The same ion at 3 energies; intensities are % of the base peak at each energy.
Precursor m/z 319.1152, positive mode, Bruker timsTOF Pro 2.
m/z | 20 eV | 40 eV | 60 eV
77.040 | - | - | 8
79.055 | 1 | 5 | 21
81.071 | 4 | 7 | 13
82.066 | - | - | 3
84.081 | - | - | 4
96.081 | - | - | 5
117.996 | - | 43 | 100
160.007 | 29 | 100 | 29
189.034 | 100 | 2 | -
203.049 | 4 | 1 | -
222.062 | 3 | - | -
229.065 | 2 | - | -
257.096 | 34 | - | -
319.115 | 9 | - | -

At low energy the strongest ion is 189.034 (C6H9N2O3S+), but at high energy 117.996 (C3H4NO2S+) outgrows it.
{"adduct": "[M+H]+", "fragments": "257.096 C11H17N2O3S+, 189.034 C6H9N2O3S+, 160.007 C5H6NO3S+, 117.996 C3H4NO2S+, 81.071 C6H9+, 79.055 C6H7+", "formula": "C13H22N2O3S2", "smiles": "CCSC1CCCCN(S(=O)(=O)c2c(C)noc2C)C1", "name": "1-[(3,5-dimethyl-1,2-oxazol-4-yl)sulfonyl]-3-(ethylsulfanyl)azepane"}
